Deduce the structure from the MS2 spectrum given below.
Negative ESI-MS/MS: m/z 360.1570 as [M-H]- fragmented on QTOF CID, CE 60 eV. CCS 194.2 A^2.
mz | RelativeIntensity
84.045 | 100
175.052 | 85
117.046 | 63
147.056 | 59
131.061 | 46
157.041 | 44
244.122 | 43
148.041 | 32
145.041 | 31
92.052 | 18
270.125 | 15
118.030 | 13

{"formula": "C18H23N3O5", "smiles": "CCC(C(=O)Nc1cccc(C(=O)NCC(=O)OC)c1)N1CCCC1=O", "name": "methyl 2-({3-[2-(2-oxopyrrolidin-1-yl)butanamido]phenyl}formamido)acetate"}
